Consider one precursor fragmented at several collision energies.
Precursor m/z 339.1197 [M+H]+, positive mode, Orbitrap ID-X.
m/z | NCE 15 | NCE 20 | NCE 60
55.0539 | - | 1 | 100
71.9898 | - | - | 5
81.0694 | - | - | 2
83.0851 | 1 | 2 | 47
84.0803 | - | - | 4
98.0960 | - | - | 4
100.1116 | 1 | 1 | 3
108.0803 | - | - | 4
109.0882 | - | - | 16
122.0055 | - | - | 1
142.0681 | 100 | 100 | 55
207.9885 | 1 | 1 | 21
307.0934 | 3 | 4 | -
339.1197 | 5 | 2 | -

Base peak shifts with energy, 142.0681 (C7H12NS+) first, then 55.0539 (C4H7+) at the top of the ramp.
Q: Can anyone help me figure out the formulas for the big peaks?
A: 207.9885 C9H6NOS2+, 142.0681 C7H12NS+, 83.0851 C6H11+, 55.0539 C4H7+
Q: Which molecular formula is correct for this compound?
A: C16H22N2O2S2
Q: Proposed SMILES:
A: COC(=O)c1c(NC(=S)N2CCCC(C)C2)sc2c1CCC2
